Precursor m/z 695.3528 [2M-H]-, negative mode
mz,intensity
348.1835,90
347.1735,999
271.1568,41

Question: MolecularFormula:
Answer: C17H24N4O4
Question: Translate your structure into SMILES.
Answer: COCC1(C(=O)O)CCCN1C(=O)C1CCN(c2cnccn2)CC1
Question: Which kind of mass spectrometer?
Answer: Bruker timsTOF Pro 2
Question: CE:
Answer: 20 eV
Question: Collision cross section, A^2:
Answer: 262.3
